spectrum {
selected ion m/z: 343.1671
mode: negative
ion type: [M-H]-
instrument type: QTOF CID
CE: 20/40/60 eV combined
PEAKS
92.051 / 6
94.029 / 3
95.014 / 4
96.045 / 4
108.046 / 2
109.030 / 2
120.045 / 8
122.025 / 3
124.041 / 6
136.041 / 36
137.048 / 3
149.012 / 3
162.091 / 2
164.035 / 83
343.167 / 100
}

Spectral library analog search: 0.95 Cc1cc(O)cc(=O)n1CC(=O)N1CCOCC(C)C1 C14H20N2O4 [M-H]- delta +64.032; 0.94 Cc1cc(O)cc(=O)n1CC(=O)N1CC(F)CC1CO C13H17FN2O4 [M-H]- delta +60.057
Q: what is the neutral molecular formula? C19H24N2O4
Annotate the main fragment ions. 164.035 C8H6NO3-, 136.041 C7H6NO2-, 124.041 C6H6NO2-, 122.025 C6H4NO2-, 120.045 C7H6NO-, 96.045 C5H6NO-, 95.014 C5H3O2-, 92.051 C6H6N-
rdbe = 9
SMILES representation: COc1c(C)cc(CN(C)C(=O)Cn2c(C)cc(O)cc2=O)cc1C
